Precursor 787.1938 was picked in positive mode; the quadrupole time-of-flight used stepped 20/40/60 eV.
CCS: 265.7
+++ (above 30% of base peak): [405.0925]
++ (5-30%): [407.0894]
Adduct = [2M+Na]+
Formula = C17H22N2O4S2
